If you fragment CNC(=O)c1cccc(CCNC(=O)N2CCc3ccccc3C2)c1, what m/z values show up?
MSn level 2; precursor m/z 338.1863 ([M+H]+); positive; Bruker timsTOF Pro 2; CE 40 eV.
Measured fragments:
105.070 21 C8H9+
115.055 5 C9H7+
117.058 2 C8H7N+
117.070 16 C9H9+
119.074 3 C8H9N+
130.066 5 C9H8N+
131.050 3 C9H7O+
132.081 63 C9H10N+
134.097 100 C9H12N+
142.066 21 C10H8N+
160.076 21 C10H10NO+
161.107 3 C10H13N2+
162.091 3 C10H12NO+
174.056 4 C10H8NO2+
